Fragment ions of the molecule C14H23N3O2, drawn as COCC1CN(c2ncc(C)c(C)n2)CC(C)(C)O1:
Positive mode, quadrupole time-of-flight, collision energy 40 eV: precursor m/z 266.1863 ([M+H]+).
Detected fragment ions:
strong (>30%): 136.0873 [C7H10N3+] 162.1029 [C9H12N3+] 190.1343 [C11H16N3+]
medium (5-30%): 107.0609 [C6H7N2+] 124.0874 [C6H10N3+] 148.0877 [C8H10N3+] 150.1033 [C8H12N3+] 174.1033 [C10H12N3+] 175.1102 178.1343 [C10H16N3+] 188.1187 [C11H14N3+]
